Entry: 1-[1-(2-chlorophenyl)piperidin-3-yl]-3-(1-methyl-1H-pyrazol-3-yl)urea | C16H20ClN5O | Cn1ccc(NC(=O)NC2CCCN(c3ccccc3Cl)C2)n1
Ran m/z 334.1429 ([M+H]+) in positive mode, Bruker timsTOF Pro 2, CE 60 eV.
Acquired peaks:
Strong: [124.0513 [C5H6N3O+],138.0112 [C7H5ClN+],194.0740 [C11H13ClN+],111.0003 [C6H4Cl+]]
Medium: [96.0564 [C4H6N3+],166.0424 [C9H9ClN+],140.0271 [C7H7ClN+],152.0270 [C8H7ClN+],130.0662 [C9H8N+],118.0662 [C8H8N+],144.0811 [C10H10N+],117.0579 [C8H7N+],164.0269 [C9H7ClN+],158.0975 [C11H12N+]]
Weak: [159.1042 [C11H13N+],81.0454 [C4H5N2+]]
CCS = 176.8
